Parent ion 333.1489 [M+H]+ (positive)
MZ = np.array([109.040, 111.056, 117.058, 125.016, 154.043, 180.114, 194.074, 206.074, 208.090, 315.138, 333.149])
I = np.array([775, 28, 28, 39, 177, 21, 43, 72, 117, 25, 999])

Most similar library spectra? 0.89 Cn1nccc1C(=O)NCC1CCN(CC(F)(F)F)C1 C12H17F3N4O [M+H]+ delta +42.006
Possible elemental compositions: C17H21ClN4O (+3.7 ppm), C16H21N4O2P (+4.2 ppm), C18H16N6O (+9.2 ppm); 58 CHNOPSFCl formulas within 10 ppm
So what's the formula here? C17H21ClN4O
Proposed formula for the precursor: C17H22ClN4O+
Identify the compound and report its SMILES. Cc1ccc(Cl)cc1N1CCC(CNC(=O)c2ccnn2C)C1
Instrument: Bruker timsTOF Pro 2
CE: 20/40/60 eV combined
